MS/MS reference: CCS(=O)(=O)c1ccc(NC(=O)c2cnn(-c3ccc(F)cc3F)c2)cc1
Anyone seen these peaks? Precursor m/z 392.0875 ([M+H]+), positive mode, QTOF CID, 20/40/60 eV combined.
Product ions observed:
+++, over 30%: 392.088, 207.037. ++, 5 to 30%: 180.026, 179.042, 152.031, 140.031. +, up to 5%: 299.086, 236.038, 186.066, 181.058, 164.031, 143.037.
